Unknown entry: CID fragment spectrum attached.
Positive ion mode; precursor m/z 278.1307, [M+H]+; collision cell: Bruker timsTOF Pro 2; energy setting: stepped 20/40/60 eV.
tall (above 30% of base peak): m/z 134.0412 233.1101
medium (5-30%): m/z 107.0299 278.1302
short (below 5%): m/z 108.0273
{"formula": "C14H16FN3O2", "smiles": "CC1OCCN(Cc2ccc(C#N)c(F)c2)C1C(N)=O"}
